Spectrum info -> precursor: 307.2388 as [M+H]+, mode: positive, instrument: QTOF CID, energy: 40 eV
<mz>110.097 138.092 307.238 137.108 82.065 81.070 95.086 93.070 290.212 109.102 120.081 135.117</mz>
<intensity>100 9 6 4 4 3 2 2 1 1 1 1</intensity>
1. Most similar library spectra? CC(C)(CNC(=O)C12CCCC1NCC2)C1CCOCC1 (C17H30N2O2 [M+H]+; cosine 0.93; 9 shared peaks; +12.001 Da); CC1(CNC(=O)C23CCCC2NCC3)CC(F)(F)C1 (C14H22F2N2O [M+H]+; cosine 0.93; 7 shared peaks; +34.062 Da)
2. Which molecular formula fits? C18H30N2O2
3. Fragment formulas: 138.092 C8H12NO+; 137.108 C8H13N2+; 110.097 C7H12N+
4. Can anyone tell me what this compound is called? rac-(3aR,6aS)-N-{3-oxaspiro[5.5]undecan-9-yl}-octahydrocyclopenta[b]pyrrole-3a-carboxamide
5. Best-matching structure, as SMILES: O=C(NC1CCC2(CCOCC2)CC1)C12CCCC1NCC2
